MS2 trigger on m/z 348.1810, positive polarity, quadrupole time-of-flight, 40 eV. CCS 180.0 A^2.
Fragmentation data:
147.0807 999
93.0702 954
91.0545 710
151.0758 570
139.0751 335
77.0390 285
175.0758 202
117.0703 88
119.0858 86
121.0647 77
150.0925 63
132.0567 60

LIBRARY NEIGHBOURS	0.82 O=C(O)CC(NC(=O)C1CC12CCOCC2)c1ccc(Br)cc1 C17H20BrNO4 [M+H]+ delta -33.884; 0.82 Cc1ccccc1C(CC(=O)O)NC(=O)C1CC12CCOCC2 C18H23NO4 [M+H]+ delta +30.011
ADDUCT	[M+H]+
NEUTRAL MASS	347.1733
CANDIDATE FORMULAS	C11H27ClFN5O4 (+0.5 ppm), C19H25NO5 (+1.3 ppm), C9H26FN7O4S (-4.0 ppm), C9H27Cl2N9O (+6.2 ppm); 41 CHNOPSFCl formulas within 10 ppm
FORMULA	C19H25NO5
PRECURSOR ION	C19H26NO5+
DIAGNOSTIC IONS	77.0390 = phenyl
SMILES	COc1cccc(C(C)(CC(=O)O)NC(=O)C2CC23CCOCC3)c1
